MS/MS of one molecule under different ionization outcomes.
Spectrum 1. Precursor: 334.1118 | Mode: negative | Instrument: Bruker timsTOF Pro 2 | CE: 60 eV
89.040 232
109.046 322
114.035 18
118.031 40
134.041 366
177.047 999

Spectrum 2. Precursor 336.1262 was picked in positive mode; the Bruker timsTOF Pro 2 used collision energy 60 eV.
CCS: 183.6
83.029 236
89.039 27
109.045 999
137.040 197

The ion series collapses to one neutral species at 335.1191 from 334.1118 as [M-H]-; 335.1189 from 336.1262 as [M+H]+.
What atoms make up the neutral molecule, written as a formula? C18H14FN5O. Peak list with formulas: from the [M-H]- precursor, 134.041 C8H5FN-; 118.031 C7H4NO-; 109.046 C7H6F-; 89.040 C7H5-. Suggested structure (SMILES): Cc1nc(NC(=O)c2ccc(C)c(F)c2)n(-c2ccc(C#N)cc2)n1. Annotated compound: N-[1-(4-cyanophenyl)-3-methyl-1H-1,2,4-triazol-5-yl]-3-fluoro-4-methylbenzamide.
